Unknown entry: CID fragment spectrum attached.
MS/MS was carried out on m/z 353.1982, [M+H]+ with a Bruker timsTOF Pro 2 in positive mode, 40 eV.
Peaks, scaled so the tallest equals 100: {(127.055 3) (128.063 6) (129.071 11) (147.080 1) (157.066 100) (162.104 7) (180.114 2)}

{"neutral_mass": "352.1899", "precursor_ion": "C20H25N4O2+", "fragments": "162.104 C9H12N3+; 157.066 C11H9O+; 129.071 C10H9+; 128.063 C10H8+", "formula": "C20H24N4O2", "smiles": "Cn1cnnc1C1CC(O)C(CNC(=O)c2ccc3c(c2)CCC=C3)C1"}
